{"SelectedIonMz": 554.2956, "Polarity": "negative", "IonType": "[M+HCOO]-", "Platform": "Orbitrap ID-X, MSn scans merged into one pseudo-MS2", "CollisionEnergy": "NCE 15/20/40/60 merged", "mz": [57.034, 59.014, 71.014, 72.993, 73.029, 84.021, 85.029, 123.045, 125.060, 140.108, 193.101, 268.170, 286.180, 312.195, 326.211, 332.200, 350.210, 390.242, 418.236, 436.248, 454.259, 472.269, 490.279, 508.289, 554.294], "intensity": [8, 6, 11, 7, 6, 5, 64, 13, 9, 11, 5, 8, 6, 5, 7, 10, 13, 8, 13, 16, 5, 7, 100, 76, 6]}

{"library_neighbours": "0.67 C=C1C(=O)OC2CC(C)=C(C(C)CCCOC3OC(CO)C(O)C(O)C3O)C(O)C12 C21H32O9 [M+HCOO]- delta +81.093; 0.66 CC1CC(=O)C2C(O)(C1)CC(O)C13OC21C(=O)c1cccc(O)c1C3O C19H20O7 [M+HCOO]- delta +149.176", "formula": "C27H43NO8", "neutral_losses": "CH2O2 (formic acid from the adduct) to 508.289", "smiles": "CC1CCC2N(C1)CC1C(C(O)C(O)C3(O)C1CC14OC5(O)C(O)CCC1(C)C5CC(O)C34)C2(C)O", "name": "Germine", "reported_from": "Veratrum dahuricum, Veratrum album, Veratrum viride, Veratrum taliense"}
